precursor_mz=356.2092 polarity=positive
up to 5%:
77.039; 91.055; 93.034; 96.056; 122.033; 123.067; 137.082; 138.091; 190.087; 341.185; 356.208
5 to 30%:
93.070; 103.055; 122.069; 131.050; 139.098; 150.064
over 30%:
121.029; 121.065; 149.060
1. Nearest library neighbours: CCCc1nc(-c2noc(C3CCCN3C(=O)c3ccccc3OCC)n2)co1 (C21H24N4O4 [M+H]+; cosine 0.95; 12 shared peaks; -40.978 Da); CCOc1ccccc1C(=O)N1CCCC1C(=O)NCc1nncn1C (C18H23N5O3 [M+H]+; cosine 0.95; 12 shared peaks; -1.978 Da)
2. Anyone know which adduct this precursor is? [M+H]+
3. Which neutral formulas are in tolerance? C17H30N3O3P (-1.6 ppm), C10H27FN9O2P (+2.8 ppm), C19H25N5O2 (+3.1 ppm); 33 CHNOPSFCl formulas within 10 ppm
4. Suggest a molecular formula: C19H25N5O2
5. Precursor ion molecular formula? C19H26N5O2+
6. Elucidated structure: CCOc1ccccc1C(=O)N1CCC(N(C)Cc2nccc(N)n2)C1
7. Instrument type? Bruker timsTOF Pro 2
8. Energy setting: 40 eV
9. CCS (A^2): 180.9
